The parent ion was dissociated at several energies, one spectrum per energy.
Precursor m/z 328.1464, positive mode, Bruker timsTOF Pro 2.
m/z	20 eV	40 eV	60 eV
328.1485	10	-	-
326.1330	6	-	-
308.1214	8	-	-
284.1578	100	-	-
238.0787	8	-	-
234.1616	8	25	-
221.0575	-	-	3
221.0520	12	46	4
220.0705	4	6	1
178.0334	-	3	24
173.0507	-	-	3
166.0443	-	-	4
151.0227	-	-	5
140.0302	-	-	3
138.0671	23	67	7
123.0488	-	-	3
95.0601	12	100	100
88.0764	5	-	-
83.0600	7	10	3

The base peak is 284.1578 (C14H20F2N3O+) when the collision energy is low and 95.0601 (C5H7N2+) when it is high.
Adduct	[M+H]+
Fragments	284.1578 C14H20F2N3O+, 234.1616 C13H20N3O+, 221.0520 C11H7F2N2O+, 95.0601 C5H7N2+, 83.0600 C4H7N2+
Formula	C15H19F2N3O3
Smiles	Cn1nccc1C(NC(=O)CC12CCCCC1C2(F)F)C(=O)O
Name	2-(2-{7,7-difluorobicyclo[4.1.0]heptan-1-yl}acetamido)-2-(1-methyl-1H-pyrazol-5-yl)acetic acid
